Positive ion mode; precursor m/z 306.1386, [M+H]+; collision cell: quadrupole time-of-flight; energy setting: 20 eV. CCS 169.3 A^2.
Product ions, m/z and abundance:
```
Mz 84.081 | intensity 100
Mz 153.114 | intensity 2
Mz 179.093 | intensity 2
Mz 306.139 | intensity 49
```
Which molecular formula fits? C14H19N5OS. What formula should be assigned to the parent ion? C14H20N5OS+. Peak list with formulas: 84.081 C5H10N+. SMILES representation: O=C(NCCc1ccsc1)c1ncn(C2CCCNC2)n1.
